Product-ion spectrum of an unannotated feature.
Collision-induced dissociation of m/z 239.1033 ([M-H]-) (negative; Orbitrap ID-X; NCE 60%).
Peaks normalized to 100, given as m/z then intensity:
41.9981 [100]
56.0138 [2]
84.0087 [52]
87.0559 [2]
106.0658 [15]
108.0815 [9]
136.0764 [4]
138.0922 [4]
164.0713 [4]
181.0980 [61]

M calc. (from [M-H]-): 239.1033 + 1.0073 = 240.1106 Da
Within 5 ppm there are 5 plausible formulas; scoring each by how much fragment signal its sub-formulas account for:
C9H18F2N2OS -0.9 ppm, 46%
C6H17ClN6O2 +1.8 ppm, 67%
C11H16N2O4 -1.8 ppm, 100%
C11H22ClFS -3.8 ppm, 0%
C12H17FN2S +3.9 ppm, 9%
For C11H16N2O4, m/z 106.0658 corresponds to C7H8N-; C6H17ClN6O2 offers no such fragment.
Fragments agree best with C11H16N2O4, which has 5 rings plus double bonds and a -1.8 ppm error.
What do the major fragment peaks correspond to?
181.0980 C9H13N2O2-, loss of C2H2O2
164.0713 C9H10NO2-, loss of glycine (C2H5NO2)
136.0764 C8H10NO-, loss of C3H5NO3
108.0815 C7H10N-, loss of C4H5NO4
106.0658 C7H8N-, loss of C4H7NO4
84.0087 C3H2NO2-, loss of C8H13NO2
41.9981 CNO-, loss of C10H15NO3; cyanate
Suggested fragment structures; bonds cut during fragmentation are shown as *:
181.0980 *N1C(=O)N(C)C2(CCCCC2)C1=O
164.0713 *C(=O)N(C)C1(C(*)=O)CCCCC1
108.0815 *N(C)C1(*)CCCCC1
Solution: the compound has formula C11H16N2O4 and SMILES CN1C(=O)N(CC(=O)O)C(=O)C12CCCCC2.
